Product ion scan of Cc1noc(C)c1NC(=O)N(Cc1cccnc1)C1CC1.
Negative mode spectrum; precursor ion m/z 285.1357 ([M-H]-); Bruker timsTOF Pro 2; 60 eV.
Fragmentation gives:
78.035 [999] C5H4N-
92.049 [160] C6H6N-
96.033 [150] C4H4N2O-
98.023 [61]
109.041 [183] C5H5N2O-
116.037 [121] C7H4N2-
116.051 [23] C8H6N-
117.046 [453] C7H5N2-
118.029 [49] C7H4NO-
119.060 [113] C7H7N2-
123.017 [184]
137.035 [48] C6H5N2O2-
